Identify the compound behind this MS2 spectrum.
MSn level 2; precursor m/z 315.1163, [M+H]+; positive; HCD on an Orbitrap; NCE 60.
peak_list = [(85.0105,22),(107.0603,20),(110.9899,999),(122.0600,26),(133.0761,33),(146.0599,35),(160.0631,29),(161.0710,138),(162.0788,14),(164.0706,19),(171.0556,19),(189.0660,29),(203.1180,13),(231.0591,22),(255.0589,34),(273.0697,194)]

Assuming [M+H]+, what neutral mass results? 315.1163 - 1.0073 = 314.1090 Da.
26 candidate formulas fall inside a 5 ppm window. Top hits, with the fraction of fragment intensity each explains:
C8H20FN6O2PS 0.0 ppm, 98%
C17H18N2O2S +0.4 ppm, 100%
C14H19FN2O3S -3.2 ppm, 84%
C12H18F4N2OS +4.5 ppm, 65%
C15H23O3PS -4.9 ppm, 62%
Top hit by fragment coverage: C17H18N2O2S [+0.4 ppm, RDBE 10]
Annotated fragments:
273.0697 C14H13N2O2S+, loss of propene (C3H6)
255.0589 C14H11N2OS+, loss of C3H8O
161.0710 C9H9N2O+, loss of C8H10OS
146.0599 C9H8NO+, loss of C8H11NOS
133.0761 C8H9N2+, loss of C9H10O2S
110.9899 C5H3OS+, loss of C12H16N2O
Note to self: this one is CCCN1C(=O)CCc2cc(NC(=O)c3cccs3)ccc21, C17H18N2O2S.
